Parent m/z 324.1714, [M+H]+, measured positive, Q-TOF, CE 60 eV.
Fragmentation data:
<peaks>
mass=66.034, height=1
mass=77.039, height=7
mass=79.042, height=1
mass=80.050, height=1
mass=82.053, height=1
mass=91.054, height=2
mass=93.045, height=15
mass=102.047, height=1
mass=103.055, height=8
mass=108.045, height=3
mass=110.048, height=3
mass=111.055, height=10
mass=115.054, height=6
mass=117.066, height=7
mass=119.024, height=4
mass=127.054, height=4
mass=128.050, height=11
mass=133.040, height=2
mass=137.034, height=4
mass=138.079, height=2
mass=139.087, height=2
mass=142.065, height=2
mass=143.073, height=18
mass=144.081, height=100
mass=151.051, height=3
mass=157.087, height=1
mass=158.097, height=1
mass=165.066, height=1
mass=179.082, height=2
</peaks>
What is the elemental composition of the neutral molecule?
C19H21N3O2
Inferred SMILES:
CCn1cc(NC(=O)CCc2cn(C)c3ccccc23)ccc1=O
